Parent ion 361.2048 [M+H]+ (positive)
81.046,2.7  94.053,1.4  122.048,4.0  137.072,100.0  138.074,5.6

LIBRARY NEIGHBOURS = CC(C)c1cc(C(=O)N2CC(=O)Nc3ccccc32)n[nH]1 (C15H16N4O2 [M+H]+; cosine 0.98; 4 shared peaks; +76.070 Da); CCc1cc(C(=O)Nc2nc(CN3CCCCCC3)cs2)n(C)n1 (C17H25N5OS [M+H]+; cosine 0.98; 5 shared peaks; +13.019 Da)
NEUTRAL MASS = 360.1962
CANDIDATE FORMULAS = C19H28N4OS (-2.4 ppm), C19H25FN4O2 (+3.8 ppm), C22H24N4O (+7.0 ppm), C17H33N2O2PS (-7.0 ppm); 48 CHNOPSFCl formulas within 10 ppm
FORMULA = C19H25FN4O2
RDBE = 9
NAME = 5-ethyl-N-[2-(3-fluorophenyl)-2-(morpholin-4-yl)ethyl]-1-methyl-1H-pyrazole-3-carboxamide
SMILES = CCc1cc(C(=O)NCC(c2cccc(F)c2)N2CCOCC2)nn1C
INSTRUMENT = Bruker timsTOF Pro 2
COLLISION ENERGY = 60 eV
